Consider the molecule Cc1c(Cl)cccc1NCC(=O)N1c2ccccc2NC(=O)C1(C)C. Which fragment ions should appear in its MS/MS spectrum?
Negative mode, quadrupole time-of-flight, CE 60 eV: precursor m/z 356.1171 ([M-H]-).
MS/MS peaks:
175.0880 / 0.05 C10H11N2O-
159.0558 / 0.26 C9H7N2O-
157.0765 / 0.77 C10H9N2-
133.0403 / 0.10 C7H5N2O-
131.0612 / 0.49 C8H7N2-
130.0534 / 0.03 C8H6N2-
117.0453 / 1.00 C7H5N2-
